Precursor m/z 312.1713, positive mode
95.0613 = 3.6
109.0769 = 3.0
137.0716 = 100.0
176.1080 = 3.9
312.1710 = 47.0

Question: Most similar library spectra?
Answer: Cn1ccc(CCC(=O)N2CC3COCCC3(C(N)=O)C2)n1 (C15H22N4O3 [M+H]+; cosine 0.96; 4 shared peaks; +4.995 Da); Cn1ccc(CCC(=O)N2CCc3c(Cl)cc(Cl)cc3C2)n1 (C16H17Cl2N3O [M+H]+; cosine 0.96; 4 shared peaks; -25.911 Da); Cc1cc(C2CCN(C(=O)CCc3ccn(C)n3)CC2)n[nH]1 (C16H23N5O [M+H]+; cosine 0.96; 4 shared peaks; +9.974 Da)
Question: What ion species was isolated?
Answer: [M+H]+
Question: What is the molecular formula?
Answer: C18H21N3O2
Question: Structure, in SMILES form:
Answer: Cn1ccc(CCC(=O)N2CCC3(C2)OCc2ccccc23)n1
Question: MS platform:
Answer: Bruker timsTOF Pro 2
Question: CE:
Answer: 20 eV
Question: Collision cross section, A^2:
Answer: 177.2
